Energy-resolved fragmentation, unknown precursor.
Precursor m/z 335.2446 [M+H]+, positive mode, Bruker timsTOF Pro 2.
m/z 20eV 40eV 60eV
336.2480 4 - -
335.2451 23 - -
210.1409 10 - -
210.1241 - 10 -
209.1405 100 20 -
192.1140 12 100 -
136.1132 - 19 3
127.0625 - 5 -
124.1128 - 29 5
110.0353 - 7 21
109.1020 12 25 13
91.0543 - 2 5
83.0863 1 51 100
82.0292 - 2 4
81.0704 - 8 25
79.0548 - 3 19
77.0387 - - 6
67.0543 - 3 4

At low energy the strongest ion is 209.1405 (C10H17N4O+), but at high energy 83.0863 (C6H11+) outgrows it.
Question: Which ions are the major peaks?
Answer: 209.1405 C10H17N4O+; 192.1140 C10H14N3O+; 136.1132 C9H14N+; 124.1128 C8H14N+; 110.0353 C4H4N3O+; 109.1020 C8H13+; 83.0863 C6H11+; 81.0704 C6H9+
Question: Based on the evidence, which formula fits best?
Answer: C18H30N4O2
Question: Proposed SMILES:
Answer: Cc1c(C(=O)NC(C2CC2)C(C)(C)CO)nnn1CC1CCCC1
